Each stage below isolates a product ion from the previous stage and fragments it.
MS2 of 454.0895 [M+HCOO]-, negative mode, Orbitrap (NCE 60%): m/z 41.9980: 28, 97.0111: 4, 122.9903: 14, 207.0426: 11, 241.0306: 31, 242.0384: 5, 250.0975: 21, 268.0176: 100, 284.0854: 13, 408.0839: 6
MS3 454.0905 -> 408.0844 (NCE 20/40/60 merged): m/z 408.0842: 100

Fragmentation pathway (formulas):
C22H20N3O4S2- -(CH2O2)-> C21H18N3O2S2-
Proposed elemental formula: C21H19N3O2S2. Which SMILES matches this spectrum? CC(C)N1C(=O)c2cccnc2Sc2cc(NC(=O)Cc3ccsc3)ccc21.
